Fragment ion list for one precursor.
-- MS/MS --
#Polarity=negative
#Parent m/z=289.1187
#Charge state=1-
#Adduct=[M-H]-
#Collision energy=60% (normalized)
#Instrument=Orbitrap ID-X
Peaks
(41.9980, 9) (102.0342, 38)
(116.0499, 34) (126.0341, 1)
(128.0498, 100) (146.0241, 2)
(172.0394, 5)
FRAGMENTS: 172.0394 C10H6NO2-, 128.0498 C9H6N-, 116.0499 C8H6N-, 102.0342 C7H4N-, 41.9980 CNO-
FORMULA: C15H18N2O4
SMILES: CC(C)(C)OC(=O)NC(Cc1ccc(C#N)cc1)C(=O)O
